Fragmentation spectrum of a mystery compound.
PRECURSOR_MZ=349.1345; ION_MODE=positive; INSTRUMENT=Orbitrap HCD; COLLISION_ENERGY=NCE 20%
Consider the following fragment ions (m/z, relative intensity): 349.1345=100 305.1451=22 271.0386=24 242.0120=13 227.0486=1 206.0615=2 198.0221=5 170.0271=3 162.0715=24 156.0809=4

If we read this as [M+H]+, the neutral should be 349.1345 - 1.0073 = 348.1272 Da.
For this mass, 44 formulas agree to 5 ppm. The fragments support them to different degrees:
C21H17FN2O2 -0.5 ppm, 63%
C11H15F3N8O2 +0.6 ppm, 63%
C12H19F2N6O2P -0.8 ppm, 63%
Explained-intensity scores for C21H17FN2O2 and C11H15F3N8O2 are indistinguishable; the molecular formula is C21H17FN2O2 (-0.5 ppm, RDBE 14).
Annotated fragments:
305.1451 C20H18FN2+, loss of carbon dioxide (CO2)
162.0715 C10H9FN+, loss of C11H9NO2
156.0809 C11H10N+, loss of C10H8FNO2
Assigned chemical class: Organoheterocyclic compounds > Indoles and derivatives > Indolyl carboxylic acids and derivatives
The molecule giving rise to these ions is Cc1c(Cc2ccc3ccccc3n2)c2cc(F)ccc2n1CC(=O)O (C21H17FN2O2).
